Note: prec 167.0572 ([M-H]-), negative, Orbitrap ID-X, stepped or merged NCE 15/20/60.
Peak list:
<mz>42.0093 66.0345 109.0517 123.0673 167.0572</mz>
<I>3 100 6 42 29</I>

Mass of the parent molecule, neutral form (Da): 168.0647. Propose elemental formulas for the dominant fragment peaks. 123.0673 C5H7N4-; 109.0517 C4H5N4-. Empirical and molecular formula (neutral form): C6H8N4O2. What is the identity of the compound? 2-(5-cyclopropyl-1H-1,2,3,4-tetrazol-1-yl)acetic acid. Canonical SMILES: O=C(O)Cn1nnnc1C1CC1.
